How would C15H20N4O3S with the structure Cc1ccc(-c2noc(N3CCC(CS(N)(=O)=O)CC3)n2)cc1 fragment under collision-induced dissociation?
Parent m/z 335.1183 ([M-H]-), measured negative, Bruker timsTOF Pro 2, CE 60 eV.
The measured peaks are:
- big peaks (> 30 %): 78.974 [HNO2S-] 79.982 [H2NO2S-]
- mid-size peaks (5–30 %): 61.972 [NOS-] 63.963 [O2S-] 130.053 131.061 [C8H7N2-]
- small peaks (≤ 5 %): 186.067 [C10H8N3O-]
Ion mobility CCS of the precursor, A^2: 192.0
